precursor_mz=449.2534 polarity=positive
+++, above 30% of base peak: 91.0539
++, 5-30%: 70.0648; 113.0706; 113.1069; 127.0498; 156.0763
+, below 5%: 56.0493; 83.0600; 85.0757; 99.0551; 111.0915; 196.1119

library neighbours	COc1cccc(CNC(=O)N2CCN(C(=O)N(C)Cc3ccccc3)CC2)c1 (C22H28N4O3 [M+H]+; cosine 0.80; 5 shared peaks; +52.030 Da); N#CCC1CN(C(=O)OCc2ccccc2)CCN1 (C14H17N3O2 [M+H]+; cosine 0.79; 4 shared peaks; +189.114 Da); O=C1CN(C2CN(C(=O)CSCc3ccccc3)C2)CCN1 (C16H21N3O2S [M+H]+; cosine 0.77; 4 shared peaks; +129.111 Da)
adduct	[M+H]+
candidate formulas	C23H36ClF3N2O (-1.6 ppm), C26H32N4O3 (-2.9 ppm), C16H35F3N6O3S (+4.0 ppm); 55 CHNOPSFCl formulas within 5 ppm
formula	C26H32N4O3
fragments	156.0763 C6H10N3O2+; 113.0706 C5H9N2O+; 91.0539 C7H7+
smiles	NC(=O)CN1CCCN(C(=O)C2CCC(=O)N(Cc3ccccc3)C2c2ccccc2)CC1
instrument	Orbitrap ID-X
collision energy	NCE 60%
